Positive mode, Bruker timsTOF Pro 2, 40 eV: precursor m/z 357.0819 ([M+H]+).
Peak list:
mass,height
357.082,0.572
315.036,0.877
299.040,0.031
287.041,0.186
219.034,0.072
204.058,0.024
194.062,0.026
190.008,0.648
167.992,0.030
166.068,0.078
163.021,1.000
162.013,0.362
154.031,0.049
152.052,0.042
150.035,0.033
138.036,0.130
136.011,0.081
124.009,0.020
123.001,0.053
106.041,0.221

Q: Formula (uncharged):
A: C17H13FN4O2S
Q: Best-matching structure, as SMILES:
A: CC1CN(C(=O)c2cnc(-c3ncccn3)s2)c2cccc(F)c2O1
